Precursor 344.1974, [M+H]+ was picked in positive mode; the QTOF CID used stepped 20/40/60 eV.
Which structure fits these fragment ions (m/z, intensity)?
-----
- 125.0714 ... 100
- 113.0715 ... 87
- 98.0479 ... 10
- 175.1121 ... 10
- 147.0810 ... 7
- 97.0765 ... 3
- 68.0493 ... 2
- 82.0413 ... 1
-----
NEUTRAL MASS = 343.1896
FRAGMENTS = 125.0714 C6H9N2O+, 113.0715 C5H9N2O+, 98.0479 C4H6N2O+
FORMULA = C19H25N3O3
RDBE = 9
GROUPS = amide, methoxy, benzene ring, pyrazole
SMILES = COc1cc(C2(C(=O)NCc3cn(C)nc3OC)CCC2)ccc1C
